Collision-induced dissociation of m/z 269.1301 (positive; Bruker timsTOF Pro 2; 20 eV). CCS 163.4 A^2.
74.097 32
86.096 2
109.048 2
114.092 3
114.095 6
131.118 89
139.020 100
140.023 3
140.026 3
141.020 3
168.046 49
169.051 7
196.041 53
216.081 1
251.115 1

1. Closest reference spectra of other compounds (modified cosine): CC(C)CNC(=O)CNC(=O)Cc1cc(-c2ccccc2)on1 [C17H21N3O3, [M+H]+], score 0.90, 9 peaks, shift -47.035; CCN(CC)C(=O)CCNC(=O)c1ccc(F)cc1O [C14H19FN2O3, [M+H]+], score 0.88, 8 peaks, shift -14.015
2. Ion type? [M+H]+
3. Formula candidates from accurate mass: C13H17FN2O3 (+1.9 ppm), C11H19F3N2S (+2.7 ppm), C8H18ClFN6O (+5.1 ppm); 20 CHNOPSFCl formulas within 10 ppm
4. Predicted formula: C13H17FN2O3
5. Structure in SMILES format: CC(C)CNC(=O)CNC(=O)c1cc(F)ccc1O
